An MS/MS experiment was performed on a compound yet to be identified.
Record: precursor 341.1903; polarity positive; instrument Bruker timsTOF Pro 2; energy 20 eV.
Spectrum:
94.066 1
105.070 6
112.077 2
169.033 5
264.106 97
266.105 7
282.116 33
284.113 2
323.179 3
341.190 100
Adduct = [M+H]+
Neutral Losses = H2O (water) to 323.179
Formula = C17H28N2O3S
Smiles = CCc1ccccc1S(=O)(=O)N1CCC(CO)(NC(C)C)CC1
